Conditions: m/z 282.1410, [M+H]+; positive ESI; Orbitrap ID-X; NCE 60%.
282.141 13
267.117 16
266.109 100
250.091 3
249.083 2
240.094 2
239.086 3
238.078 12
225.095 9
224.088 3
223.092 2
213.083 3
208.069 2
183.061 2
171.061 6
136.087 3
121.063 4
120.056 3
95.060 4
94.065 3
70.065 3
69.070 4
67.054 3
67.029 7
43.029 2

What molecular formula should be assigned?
C17H16FN3
Precursor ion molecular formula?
C17H17FN3+
Characteristic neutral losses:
CH3 (a methyl radical) to 267.117
Q: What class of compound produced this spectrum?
Benzenoids > Naphthalenes
List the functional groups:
benzene ring; pyrimidine; aryl fluoride
Inferred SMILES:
CC(C)c1cc(-c2ccc(F)c3ccccc23)nc(N)n1
